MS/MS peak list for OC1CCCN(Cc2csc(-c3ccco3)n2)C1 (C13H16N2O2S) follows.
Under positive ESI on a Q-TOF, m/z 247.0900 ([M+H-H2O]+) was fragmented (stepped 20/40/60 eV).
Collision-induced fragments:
strong (>30%): 164.0169 [C8H6NOS+] 247.0900 [C13H15N2OS+] 70.9951
medium (5-30%): 94.0288
weak (<5%): 65.0376 [C5H5+] 166.0166 219.0721 [C12H13NOS+] 218.0721 136.0218 [C7H6NS+]
CCS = 153.3
